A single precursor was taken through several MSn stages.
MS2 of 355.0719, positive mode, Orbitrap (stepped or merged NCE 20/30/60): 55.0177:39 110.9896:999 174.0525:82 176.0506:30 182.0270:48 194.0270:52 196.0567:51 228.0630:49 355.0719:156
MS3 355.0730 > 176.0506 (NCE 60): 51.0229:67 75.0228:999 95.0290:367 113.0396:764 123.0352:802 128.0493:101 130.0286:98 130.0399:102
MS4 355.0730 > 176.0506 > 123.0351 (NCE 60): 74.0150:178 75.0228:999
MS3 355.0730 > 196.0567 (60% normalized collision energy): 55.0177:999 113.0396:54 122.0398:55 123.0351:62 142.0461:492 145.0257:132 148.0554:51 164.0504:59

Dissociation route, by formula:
C16H14F3N2O2S+ -(C6H7F2NOS)-> C10H7FNO+
C16H14F3N2O2S+ -(C6H6FNOS)-> C10H8F2NO+
Adduct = [M+H]+
Formula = C16H13F3N2O2S
Smiles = FC(F)(F)c1ccccc1NC(=O)C1CN(C(=O)c2cccs2)C1
